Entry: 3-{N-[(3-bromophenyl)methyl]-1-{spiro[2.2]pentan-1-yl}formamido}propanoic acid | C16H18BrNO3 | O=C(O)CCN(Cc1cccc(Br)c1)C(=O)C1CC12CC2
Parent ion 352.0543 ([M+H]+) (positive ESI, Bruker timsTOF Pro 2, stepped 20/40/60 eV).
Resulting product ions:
ProductMz,I(rel)
89.039,7.2
90.047,13.9
95.050,8.3
124.077,4.8
129.071,6.8
143.086,3.4
144.095,3.9
168.965,100.0
197.992,9.2
258.013,36.8
264.039,3.9
292.033,3.7
334.044,4.0
352.055,39.6
